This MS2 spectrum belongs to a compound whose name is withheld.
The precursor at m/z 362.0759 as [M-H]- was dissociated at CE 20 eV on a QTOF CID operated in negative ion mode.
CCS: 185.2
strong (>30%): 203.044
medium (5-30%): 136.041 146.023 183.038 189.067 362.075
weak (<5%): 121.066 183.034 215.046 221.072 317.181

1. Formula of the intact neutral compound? C17H12F3N3O3
2. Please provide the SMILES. O=C(Cc1noc2ccccc12)NCC(=O)Nc1ccc(F)c(F)c1F
